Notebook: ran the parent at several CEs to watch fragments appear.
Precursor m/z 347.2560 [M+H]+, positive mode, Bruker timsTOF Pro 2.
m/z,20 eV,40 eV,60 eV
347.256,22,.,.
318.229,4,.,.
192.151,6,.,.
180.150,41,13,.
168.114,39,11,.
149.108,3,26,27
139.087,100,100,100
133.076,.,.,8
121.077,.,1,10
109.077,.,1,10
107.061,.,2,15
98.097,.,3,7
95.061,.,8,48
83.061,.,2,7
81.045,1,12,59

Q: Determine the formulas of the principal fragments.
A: 180.150 C10H18N3+; 168.114 C8H14N3O+; 149.108 C9H13N2+; 139.087 C7H11N2O+; 109.077 C6H9N2+; 107.061 C6H7N2+; 95.061 C5H7N2+; 81.045 C4H5N2+
Q: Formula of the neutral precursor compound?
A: C18H30N6O
Q: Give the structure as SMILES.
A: COCCn1cc(CNCC2CCCN(C)C2c2ccnn2C)cn1
